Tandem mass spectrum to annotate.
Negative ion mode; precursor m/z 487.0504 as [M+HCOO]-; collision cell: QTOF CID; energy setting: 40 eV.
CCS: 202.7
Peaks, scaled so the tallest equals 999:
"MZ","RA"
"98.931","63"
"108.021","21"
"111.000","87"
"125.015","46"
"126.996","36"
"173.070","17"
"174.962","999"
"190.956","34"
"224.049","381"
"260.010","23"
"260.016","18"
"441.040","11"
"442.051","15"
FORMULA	C19H20Cl2N2O4S
SMILES	O=C(NCCc1ccc(Cl)cc1)C1CN(S(=O)(=O)c2ccccc2Cl)CCO1
